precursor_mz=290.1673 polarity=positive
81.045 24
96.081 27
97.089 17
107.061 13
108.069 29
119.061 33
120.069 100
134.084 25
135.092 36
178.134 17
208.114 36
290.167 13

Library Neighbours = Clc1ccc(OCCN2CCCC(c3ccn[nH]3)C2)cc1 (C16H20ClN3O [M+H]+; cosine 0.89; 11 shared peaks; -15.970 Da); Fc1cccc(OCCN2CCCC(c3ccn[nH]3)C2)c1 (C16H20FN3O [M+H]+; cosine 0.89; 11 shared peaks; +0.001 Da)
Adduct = [M+H]+
Formula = C16H20FN3O
Precursor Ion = C16H21FN3O+
Fragments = 208.114 C12H15FNO+, 178.134 C10H16N3+, 135.092 C8H11N2+, 134.084 C8H10N2+, 120.069 C7H8N2+, 108.069 C6H8N2+, 96.081 C6H10N+, 81.045 C4H5N2+
Name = 1-[2-(4-fluorophenoxy)ethyl]-3-(1H-pyrazol-5-yl)piperidine
Smiles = Fc1ccc(OCCN2CCCC(c3ccn[nH]3)C2)cc1
Instrument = Bruker timsTOF Pro 2
Collision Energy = 40 eV
